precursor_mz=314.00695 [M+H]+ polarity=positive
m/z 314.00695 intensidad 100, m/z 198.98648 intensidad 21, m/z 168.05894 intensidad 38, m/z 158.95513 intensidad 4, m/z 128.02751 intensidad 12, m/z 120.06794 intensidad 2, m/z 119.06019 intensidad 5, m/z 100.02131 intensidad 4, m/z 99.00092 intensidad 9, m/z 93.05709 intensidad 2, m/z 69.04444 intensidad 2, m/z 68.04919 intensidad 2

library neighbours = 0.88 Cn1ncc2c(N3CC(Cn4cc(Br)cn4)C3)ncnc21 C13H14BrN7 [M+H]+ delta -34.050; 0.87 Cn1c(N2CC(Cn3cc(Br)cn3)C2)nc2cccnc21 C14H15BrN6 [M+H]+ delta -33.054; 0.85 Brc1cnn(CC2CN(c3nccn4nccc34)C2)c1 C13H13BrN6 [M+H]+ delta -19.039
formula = C10H12BrN5S
fragments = 198.98648 C7H8BrN2+, 168.05894 C7H10N3S+, 158.95513 C4H4BrN2+, 128.02751 C4H6N3S+, 119.06019 C7H7N2+, 99.00092 C3H3N2S+
smiles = Cc1nnc(N2CC(Cn3cc(Br)cn3)C2)s1
instrument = Orbitrap ID-X, MSn scans merged into one pseudo-MS2
collision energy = stepped or merged NCE 15/20/40/60
